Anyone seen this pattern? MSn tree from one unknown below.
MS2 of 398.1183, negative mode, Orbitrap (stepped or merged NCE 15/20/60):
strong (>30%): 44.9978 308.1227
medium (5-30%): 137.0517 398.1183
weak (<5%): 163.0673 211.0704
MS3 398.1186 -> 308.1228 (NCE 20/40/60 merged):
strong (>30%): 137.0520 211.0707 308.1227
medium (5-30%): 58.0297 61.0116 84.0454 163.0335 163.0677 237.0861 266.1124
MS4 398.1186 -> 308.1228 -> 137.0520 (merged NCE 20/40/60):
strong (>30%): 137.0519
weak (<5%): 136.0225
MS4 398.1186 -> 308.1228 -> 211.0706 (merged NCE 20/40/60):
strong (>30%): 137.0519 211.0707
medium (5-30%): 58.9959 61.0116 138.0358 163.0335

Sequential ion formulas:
C17H21FN3O5S- -(C2H2O4)-> C15H19FN3OS- -(C8H13NOS)-> C7H6FN2-
C17H21FN3O5S- -(C2H2O4)-> C15H19FN3OS- -(C5H7NO)-> C10H12FN2S-
adduct	[M+HCOO]-
formula	C16H20FN3O3S
class	Thiomorpholines
smiles	CC(=O)NCC1CN(c2ccc(N3CCSCC3)c(F)c2)C(=O)O1
name	Sutezolid
